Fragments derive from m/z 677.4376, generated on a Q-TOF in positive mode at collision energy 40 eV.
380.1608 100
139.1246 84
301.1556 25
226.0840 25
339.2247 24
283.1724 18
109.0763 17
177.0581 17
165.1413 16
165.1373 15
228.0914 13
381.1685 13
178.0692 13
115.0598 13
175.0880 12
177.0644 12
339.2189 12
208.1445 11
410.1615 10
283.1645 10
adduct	[2M+H]+
formula	C17H30N4OS
precursor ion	C34H61N8O2S2+
fragments	165.1373 C10H17N2+; 139.1246 C8H15N2+; 109.0763 C6H9N2+
smiles	Cc1nn(C(C)(C)C)cc1C(C)NC(=O)NCC1(C)CCCS1
